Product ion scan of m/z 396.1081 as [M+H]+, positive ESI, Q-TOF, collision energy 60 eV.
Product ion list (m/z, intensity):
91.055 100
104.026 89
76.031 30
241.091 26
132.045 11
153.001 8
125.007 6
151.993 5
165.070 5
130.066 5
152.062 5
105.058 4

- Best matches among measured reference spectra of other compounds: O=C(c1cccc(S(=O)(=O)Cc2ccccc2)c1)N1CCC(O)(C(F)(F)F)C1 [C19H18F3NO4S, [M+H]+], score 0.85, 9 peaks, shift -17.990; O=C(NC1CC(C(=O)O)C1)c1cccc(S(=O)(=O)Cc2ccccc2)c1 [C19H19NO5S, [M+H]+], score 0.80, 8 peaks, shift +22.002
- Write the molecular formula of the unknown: C19H19F2NO4S
- Which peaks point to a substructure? 91.055 = benzyl/tropylium
- What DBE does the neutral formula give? 10
- Functional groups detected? amide; sulfone; benzene ring
- SMILES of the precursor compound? O=C(c1cccc(S(=O)(=O)Cc2ccccc2)c1)N1CC(OCC(F)F)C1
- Identify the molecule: 3-(2,2-difluoroethoxy)-1-(3-phenylmethanesulfonylbenzoyl)azetidine
